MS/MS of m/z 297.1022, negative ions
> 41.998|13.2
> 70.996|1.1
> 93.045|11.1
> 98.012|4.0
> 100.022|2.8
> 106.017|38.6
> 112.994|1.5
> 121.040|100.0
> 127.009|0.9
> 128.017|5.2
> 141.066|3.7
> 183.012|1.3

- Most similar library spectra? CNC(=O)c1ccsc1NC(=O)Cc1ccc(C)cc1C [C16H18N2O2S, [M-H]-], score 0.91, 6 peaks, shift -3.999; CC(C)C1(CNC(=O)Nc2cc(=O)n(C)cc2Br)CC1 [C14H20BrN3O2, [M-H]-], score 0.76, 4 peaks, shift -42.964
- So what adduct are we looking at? [M-H]-
- Empirical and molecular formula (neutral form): C12H18N4O3S
- Main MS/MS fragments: 128.017 C5H6NOS-; 121.040 C6H5N2O-; 98.012 C3H2N2O2-; 93.045 C5H5N2-; 41.998 CNO-
- Class-specific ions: 41.998 = cyanate
- What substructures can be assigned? amide, urea, thiophene
- Structure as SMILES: O=C(NC)c1ccsc1NC(=O)NC(C(N)=O)C(C)C
- Instrument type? Orbitrap ID-X
- Which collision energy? NCE 60%
